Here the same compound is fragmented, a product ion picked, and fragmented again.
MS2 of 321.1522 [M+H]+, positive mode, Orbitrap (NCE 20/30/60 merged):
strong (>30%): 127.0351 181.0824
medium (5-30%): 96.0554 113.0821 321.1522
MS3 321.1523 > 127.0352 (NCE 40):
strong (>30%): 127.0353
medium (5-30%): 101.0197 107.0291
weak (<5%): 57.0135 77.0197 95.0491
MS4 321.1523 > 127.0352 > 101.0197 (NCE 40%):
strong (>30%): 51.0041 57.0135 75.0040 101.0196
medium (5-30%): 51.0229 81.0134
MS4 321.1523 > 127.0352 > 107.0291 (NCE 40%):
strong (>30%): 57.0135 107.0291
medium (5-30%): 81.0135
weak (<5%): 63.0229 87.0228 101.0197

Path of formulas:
C16H19F2N4O+ -(C9H14N4O)-> C7H5F2+ -(C2H2)-> C5H3F2+
C16H19F2N4O+ -(C9H14N4O)-> C7H5F2+ -(FH)-> C7H4F+
Molecular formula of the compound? C16H18F2N4O. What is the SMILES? CC(NC(=O)C1(c2ccc(F)cc2F)CCCC1)c1ncn[nH]1.
